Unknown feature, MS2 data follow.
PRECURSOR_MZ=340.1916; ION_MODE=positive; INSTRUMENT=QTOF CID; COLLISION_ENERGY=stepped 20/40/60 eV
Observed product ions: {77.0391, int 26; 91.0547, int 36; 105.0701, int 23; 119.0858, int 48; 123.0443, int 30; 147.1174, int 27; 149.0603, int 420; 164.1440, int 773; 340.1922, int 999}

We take [M+H-H2O]+, so the intact neutral weighs 340.1916 + 17.0033 = 357.1949 Da.
Filtering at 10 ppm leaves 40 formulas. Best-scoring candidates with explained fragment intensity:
C18H28FNO5 -0.7 ppm, 100%
C21H27NO4 +2.5 ppm, 100%
C15H28N5O3P +5.4 ppm, 100%
C14H24FN7O3 +6.8 ppm, 100%
C18H31NO4S -7.0 ppm, 100%
Result: C21H27NO4 (+2.5 ppm, RDBE 9). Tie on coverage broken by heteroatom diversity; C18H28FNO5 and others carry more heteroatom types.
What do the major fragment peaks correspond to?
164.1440 C11H18N+, loss of C10H8O3
149.0603 C9H9O2+, loss of C12H17NO
123.0443 C7H7O2+, loss of C14H19NO
119.0858 C9H11+, loss of C12H15NO3
91.0547 C7H7+, loss of C14H19NO3; benzyl/tropylium
Here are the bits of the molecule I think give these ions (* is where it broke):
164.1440 *NCC1(*)C2CC3CC(C2)CC1C3
149.0603 *Cc1ccc2c(c1)OCCO2
119.0858 *C1CC2CC(*)CC(C1)C2
What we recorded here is 2-(2,3-dihydro-1,4-benzodioxin-6-yl)-N-[(2-hydroxyadamantan-2-yl)methyl]acetamide, with formula C21H27NO4 and SMILES O=C(Cc1ccc2c(c1)OCCO2)NCC1(O)C2CC3CC(C2)CC1C3.
